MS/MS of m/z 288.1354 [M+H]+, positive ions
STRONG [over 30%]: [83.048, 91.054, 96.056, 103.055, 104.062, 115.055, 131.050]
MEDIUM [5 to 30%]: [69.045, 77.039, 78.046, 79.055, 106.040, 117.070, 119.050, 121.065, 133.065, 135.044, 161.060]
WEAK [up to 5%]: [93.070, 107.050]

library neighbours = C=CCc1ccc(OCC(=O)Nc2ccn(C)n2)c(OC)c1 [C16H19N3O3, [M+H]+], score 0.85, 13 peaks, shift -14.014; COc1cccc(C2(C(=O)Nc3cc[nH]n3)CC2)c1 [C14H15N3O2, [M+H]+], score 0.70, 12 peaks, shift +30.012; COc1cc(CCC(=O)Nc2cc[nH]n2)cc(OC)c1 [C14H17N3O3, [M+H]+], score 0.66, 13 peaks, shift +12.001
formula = C15H17N3O3
fragments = 131.050 C9H7O+, 115.055 C9H7+, 104.062 C8H8+, 103.055 C8H7+, 96.056 C4H6N3+, 91.054 C7H7+, 78.046 C6H6+, 77.039 C6H5+
diagnostic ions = 91.054 = benzyl/tropylium, 77.039 = phenyl
smiles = C(C=C)c1ccc(OCC(=O)Nc2cc[nH]n2)c(OC)c1
name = 2-[2-methoxy-4-(prop-2-en-1-yl)phenoxy]-N-(1H-pyrazol-3-yl)acetamide
instrument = Bruker timsTOF Pro 2
collision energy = 60 eV
ccs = 170.1
